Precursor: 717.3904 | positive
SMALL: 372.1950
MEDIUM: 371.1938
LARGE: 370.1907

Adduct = [2M+Na]+
Formula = C19H26FN3O2
Instrument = Bruker timsTOF Pro 2
Collision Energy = 20 eV
Ccs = 265.3
